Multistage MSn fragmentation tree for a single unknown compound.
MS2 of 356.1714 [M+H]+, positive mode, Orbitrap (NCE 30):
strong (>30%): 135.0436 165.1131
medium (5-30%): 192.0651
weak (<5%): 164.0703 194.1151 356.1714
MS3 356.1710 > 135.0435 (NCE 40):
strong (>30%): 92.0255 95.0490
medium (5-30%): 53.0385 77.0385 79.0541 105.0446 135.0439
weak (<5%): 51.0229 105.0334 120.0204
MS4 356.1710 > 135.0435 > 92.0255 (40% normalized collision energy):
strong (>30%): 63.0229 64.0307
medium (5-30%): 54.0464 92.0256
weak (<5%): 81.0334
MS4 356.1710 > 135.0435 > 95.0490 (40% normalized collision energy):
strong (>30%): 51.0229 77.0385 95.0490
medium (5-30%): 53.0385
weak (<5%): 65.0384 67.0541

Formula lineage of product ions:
C18H22N5O3+ -(C10H15N5O)-> C8H7O2+ -(C2H3O)-> C6H4O+
C18H22N5O3+ -(C10H15N5O)-> C8H7O2+ -(C2O)-> C6H7O+
What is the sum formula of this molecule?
C18H21N5O3
Write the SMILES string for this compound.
c1cccc(OC)c1C(=O)NCC(=O)N1CCn2c(nnc2C2CC2)C1
